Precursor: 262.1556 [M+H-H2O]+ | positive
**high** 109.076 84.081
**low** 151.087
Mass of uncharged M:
279.1583
Candidate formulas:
C11H22FN3O4 (-2.0 ppm), C14H21N3O3 (+2.1 ppm), C12H26NO4P (-3.8 ppm), C8H22N7O2P (+5.8 ppm), C14H21F4N (-7.6 ppm); 11 CHNOPSFCl formulas within 10 ppm
Formula:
C14H21N3O3
Assigned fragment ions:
151.087 C8H11N2O+, 109.076 C6H9N2+, 84.081 C5H10N+
Tentative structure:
O=C(CC1CCOC1)Nc1cc(C2CCOCC2)[nH]n1
MS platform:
Bruker timsTOF Pro 2
Collision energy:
40 eV
Collision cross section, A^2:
154.1
